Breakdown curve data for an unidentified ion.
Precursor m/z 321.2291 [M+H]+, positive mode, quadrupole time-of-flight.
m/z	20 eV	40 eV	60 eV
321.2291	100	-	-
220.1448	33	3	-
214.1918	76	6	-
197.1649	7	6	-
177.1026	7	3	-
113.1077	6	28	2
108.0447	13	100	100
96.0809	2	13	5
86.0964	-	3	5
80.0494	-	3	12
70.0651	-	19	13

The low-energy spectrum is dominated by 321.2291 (C17H29N4O2+), the high-energy spectrum by 108.0447 (C6H6NO+).
- Give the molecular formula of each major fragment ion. 220.1448 C12H18N3O+; 214.1918 C11H24N3O+; 113.1077 C6H13N2+; 108.0447 C6H6NO+; 96.0809 C6H10N+; 80.0494 C5H6N+; 70.0651 C4H8N+
- Anyone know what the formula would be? C17H28N4O2
- Compound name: N-{1-[(diethylcarbamoyl)methyl]piperidin-4-yl}-4-methyl-1H-pyrrole-3-carboxamide
- Structure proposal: CCN(CC)C(=O)CN1CCC(NC(=O)c2c[nH]cc2C)CC1
